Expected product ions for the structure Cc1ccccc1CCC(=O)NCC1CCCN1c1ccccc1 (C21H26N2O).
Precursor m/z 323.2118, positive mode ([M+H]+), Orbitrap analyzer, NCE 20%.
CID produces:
160.1119 16 C11H14N+
323.2113 100 C21H27N2O+
